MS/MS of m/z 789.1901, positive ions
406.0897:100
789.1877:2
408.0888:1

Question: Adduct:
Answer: [2M+Na]+
Question: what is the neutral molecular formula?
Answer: C18H19F2NO4S
Question: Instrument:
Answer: Bruker timsTOF Pro 2
Question: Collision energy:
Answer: 20 eV
Question: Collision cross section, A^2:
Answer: 257.0
